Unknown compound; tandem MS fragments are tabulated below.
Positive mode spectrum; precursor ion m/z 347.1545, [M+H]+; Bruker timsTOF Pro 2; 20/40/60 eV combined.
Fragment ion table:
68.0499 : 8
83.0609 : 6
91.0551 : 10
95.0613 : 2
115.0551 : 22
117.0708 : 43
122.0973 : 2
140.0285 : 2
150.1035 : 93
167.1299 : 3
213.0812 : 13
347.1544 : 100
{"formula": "C17H22N4O2S", "name": "N-{2-ethyl-5H,6H,7H,8H-[1,2,4]triazolo[1,5-a]pyridin-8-yl}-2,3-dihydro-1H-indene-2-sulfonamide", "smiles": "CCc1nc2n(n1)CCCC2NS(=O)(=O)C1Cc2ccccc2C1"}
